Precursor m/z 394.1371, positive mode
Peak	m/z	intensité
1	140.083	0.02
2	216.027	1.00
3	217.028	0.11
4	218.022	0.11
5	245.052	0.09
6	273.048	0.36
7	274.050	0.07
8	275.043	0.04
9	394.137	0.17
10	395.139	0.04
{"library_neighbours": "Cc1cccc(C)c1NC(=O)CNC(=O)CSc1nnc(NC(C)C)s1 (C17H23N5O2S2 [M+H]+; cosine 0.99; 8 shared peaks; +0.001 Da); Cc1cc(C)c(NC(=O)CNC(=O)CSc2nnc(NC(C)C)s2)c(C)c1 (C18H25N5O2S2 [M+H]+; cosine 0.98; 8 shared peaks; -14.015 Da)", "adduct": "[M+H]+", "formula": "C17H23N5O2S2", "fragments": "275.043 C12H11N4S2+; 245.052 C8H13N4OS2+; 216.027 C7H10N3OS2+", "groups": "amide, thioether, benzene ring", "smiles": "Cc1cccc(NC(=O)CNC(=O)CSc2nnc(NC(C)C)s2)c1C", "instrument": "Bruker timsTOF Pro 2", "collision_energy": "20 eV", "ccs": "198.7"}
